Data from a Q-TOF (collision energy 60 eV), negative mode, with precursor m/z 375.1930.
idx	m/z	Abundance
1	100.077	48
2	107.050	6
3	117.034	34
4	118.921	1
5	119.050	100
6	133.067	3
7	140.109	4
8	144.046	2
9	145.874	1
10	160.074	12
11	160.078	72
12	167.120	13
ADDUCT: [M+HCOO]-
FORMULA: C19H26N2O3
PRECURSOR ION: C20H27N2O5-
SMILES: CC(NC(=O)CCCNC(=O)C(C)(C)C)c1cc2ccccc2o1
